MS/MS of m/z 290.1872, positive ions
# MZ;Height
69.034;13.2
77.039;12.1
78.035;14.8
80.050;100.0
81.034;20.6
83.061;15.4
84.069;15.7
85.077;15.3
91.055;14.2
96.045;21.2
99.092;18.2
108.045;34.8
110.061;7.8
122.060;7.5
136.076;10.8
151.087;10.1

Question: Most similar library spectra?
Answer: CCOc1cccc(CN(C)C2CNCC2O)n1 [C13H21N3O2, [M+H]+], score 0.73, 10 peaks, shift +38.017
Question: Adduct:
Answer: [M+H]+
Question: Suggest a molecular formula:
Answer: C16H23N3O2
Question: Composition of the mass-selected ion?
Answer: C16H24N3O2+
Question: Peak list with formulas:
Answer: 108.045 C6H6NO+; 96.045 C5H6NO+; 80.050 C5H6N+
Question: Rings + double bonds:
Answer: 7
Question: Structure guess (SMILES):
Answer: CCOc1cccc(CN2CCN(C(=O)C3CC3)CC2)n1
Question: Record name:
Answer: 1-cyclopropanecarbonyl-4-[(6-ethoxypyridin-2-yl)methyl]piperazine
Question: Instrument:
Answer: Bruker timsTOF Pro 2
Question: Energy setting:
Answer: 60 eV
Question: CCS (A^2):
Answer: 173.7
